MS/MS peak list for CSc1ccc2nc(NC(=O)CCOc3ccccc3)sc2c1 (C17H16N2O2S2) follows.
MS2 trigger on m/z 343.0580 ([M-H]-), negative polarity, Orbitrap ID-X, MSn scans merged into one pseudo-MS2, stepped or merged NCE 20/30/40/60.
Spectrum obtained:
30-100% | 93.0340
5-30% | 65.0393 178.9734 233.9914 249.0146
0-5% | 57.9754 179.9812 343.0556
